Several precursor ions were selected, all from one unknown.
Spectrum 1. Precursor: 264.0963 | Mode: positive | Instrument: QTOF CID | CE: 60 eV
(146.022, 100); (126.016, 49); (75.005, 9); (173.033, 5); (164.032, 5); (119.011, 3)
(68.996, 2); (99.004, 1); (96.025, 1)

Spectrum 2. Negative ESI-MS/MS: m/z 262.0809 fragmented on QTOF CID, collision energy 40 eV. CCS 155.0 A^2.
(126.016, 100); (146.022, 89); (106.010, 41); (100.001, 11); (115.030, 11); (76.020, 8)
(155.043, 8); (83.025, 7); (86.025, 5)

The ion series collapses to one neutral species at 263.0890 from 264.0963 as [M+H]+; 263.0882 from 262.0809 as [M-H]-.
formula: C10H12F3N3O2
fragments: from the [M+H]+ precursor, 173.033 C7H4F3N2+, 146.022 C6H3F3N+, 126.016 C6H2F2N+
smiles: NC(CO)CNC(=O)c1ccc(C(F)(F)F)cn1
